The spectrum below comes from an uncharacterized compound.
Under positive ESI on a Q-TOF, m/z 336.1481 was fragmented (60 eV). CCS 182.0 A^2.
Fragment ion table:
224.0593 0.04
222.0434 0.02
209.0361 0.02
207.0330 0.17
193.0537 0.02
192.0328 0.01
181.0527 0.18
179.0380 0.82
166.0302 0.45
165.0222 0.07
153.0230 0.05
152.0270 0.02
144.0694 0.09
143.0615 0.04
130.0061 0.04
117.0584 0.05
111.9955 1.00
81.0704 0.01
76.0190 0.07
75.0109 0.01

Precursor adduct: [M+H]+. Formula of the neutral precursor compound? C17H22ClN3O2. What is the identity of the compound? 6-chloro-2-ethyl-N-[1-(1-methoxycyclobutyl)ethyl]imidazo[1,2-a]pyridine-3-carboxamide. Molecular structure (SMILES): CCc1nc2ccc(Cl)cn2c1C(=O)NC(C)C1(OC)CCC1.
